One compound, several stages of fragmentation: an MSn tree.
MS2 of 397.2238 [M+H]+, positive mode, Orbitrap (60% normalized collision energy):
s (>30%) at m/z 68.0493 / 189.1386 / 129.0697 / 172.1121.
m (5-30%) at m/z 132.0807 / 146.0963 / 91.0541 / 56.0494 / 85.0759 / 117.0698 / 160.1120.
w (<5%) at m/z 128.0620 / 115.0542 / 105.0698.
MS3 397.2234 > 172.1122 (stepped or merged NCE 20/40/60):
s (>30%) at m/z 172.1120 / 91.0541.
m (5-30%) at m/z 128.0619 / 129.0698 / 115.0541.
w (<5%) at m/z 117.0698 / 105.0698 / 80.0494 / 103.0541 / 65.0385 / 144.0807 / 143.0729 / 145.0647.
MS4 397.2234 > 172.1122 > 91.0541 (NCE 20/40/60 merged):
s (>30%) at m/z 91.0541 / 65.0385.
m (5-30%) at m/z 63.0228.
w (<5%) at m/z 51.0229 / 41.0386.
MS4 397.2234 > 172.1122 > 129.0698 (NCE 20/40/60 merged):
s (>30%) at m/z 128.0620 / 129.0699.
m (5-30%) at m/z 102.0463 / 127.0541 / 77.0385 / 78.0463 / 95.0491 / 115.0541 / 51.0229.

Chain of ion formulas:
C22H29N4O3+ -(C10H15N3O3)-> C12H14N+ -(C5H7N)-> C7H7+
C22H29N4O3+ -(C10H15N3O3)-> C12H14N+ -(C2H5N)-> C10H9+
Question: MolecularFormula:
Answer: C22H28N4O3
Question: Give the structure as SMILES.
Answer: C(=O)(C(C)N1CC(N)C(c2ccccc2)C1)N1CCN(C(=O)c2ccco2)CC1
